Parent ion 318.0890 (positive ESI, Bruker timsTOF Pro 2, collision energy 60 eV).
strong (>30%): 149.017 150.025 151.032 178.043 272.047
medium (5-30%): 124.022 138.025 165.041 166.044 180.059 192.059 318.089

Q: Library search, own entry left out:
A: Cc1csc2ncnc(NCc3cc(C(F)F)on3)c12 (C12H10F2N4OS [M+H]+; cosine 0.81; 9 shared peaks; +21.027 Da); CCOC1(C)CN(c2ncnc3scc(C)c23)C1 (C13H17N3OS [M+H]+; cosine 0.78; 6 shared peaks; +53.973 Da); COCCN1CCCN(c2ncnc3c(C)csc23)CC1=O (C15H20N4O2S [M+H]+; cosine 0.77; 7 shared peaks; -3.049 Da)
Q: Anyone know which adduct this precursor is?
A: [M+H]+
Q: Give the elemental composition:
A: C13H14F3N3OS
Q: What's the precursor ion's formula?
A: C13H15F3N3OS+
Q: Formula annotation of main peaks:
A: 272.047 C11H9F3N3S+, 178.043 C8H8N3S+, 151.032 C7H7N2S+, 150.025 C7H6N2S+, 149.017 C7H5N2S+
Q: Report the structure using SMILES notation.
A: Cc1csc2ncnc(N3CCCC(O)(C(F)(F)F)C3)c12
